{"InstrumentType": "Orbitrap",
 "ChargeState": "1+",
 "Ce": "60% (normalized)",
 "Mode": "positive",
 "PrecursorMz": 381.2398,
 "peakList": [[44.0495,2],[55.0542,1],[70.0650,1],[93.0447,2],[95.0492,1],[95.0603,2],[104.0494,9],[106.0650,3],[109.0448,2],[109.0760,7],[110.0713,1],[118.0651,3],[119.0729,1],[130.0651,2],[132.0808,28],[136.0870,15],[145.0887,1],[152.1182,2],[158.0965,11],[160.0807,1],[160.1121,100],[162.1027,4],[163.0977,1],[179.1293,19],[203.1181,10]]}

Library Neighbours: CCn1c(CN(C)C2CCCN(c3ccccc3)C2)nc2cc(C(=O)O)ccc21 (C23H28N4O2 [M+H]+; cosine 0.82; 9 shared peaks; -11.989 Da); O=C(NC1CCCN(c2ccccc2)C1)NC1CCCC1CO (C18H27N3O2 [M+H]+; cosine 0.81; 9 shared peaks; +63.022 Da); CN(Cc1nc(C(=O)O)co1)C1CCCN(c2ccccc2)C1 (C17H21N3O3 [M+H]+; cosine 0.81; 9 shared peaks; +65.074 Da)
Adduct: [M+H]+
Formula: C21H28N6O
Fragments: 203.1181 C12H15N2O+, 179.1293 C9H15N4+, 160.1121 C11H14N+, 158.0965 C11H12N+, 136.0870 C7H10N3+, 132.0808 C9H10N+, 109.0760 C6H9N2+, 104.0494 C7H6N+
Smiles: C1CCN(c2ccccc2)CC1NC(=O)N1CCN(c2ccnc(C)n2)CC1
